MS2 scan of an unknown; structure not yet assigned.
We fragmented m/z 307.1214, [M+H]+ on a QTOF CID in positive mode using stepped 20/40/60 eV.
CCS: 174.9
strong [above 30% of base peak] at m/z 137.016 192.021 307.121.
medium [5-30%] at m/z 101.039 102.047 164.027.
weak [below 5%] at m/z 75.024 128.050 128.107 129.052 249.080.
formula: C16H19ClN2O2
groups: tertiary amine, benzene ring, morpholine, aryl chloride
smiles: CC1CN(Cc2coc(-c3cccc(Cl)c3)n2)CC(C)O1
